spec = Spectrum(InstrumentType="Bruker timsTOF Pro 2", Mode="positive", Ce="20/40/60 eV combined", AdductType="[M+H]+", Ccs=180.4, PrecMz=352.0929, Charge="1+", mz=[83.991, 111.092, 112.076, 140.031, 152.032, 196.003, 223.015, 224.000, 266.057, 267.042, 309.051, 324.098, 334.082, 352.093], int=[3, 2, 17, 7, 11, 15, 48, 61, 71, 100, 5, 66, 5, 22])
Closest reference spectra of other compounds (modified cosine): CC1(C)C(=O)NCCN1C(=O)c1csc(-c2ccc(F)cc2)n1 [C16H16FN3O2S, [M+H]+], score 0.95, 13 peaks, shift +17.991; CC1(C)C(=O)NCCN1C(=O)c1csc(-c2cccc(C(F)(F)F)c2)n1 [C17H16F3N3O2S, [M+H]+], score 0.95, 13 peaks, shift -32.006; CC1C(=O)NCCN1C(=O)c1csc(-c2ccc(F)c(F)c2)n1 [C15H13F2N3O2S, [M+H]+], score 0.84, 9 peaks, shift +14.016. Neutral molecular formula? C16H15F2N3O2S. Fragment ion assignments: 324.098 C15H16F2N3OS+; 309.051 C14H11F2N2O2S+; 267.042 C12H9F2N2OS+; 266.057 C12H10F2N3S+; 224.000 C10H4F2NOS+; 223.015 C10H5F2N2S+; 196.003 C9H4F2NS+; 112.076 C6H10NO+. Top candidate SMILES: CC1(C)C(=O)NCCN1C(=O)c1csc(-c2ccc(F)c(F)c2)n1. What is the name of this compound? 4-[2-(3,4-difluorophenyl)-1,3-thiazole-4-carbonyl]-3,3-dimethylpiperazin-2-one.
